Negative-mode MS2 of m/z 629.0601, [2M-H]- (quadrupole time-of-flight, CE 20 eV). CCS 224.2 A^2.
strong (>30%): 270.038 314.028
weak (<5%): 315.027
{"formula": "C11H13N3O4S2", "precursor_ion": "C22H25N6O8S4-", "smiles": "Cc1cc(S(=O)(=O)N(C)c2cnn(C)c2)sc1C(=O)O"}
